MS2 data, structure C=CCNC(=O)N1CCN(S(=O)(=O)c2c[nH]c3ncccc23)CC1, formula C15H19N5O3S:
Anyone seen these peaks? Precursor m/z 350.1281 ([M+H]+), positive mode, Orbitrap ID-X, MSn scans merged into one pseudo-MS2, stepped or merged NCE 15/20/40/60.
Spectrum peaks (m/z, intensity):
{"mz_values": [44.0495, 56.0494, 85.0759, 86.0838, 87.0916, 117.0446, 119.0603, 133.0396, 149.0378, 181.0067, 203.1291, 267.0910],
 "intensity_values": [0.14, 0.11, 0.35, 0.15, 0.28, 0.21, 0.22, 0.47, 0.10, 0.30, 0.12, 1.00]}
